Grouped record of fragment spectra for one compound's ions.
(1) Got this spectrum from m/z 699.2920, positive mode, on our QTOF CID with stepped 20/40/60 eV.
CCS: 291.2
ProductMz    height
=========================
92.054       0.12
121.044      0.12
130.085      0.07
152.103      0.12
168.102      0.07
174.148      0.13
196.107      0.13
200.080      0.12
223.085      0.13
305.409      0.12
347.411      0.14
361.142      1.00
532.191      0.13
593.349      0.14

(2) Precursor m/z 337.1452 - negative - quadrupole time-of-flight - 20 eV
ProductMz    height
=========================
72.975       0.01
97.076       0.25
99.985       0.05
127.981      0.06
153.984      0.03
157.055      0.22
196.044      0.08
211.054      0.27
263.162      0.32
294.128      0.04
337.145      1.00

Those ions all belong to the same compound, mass 338.1514 from 699.2920 as [2M+Na]+; 338.1525 from 337.1452 as [M-H]-.
- MolecularFormula: C14H22N6O2S
- Fragment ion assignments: from the [M-H]- precursor, 211.054 C9H11N2O2S-; 196.044 C9H10NO2S-; 157.055 C5H9N4S-; 97.076 C5H9N2-
- Can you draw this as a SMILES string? CC(C)Cn1nnnc1SCC(=O)Nc1cc(C(C)(C)C)no1
- So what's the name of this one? N-(3-tert-butyl-1,2-oxazol-5-yl)-2-{[1-(2-methylpropyl)-1H-1,2,3,4-tetrazol-5-yl]sulfanyl}acetamide
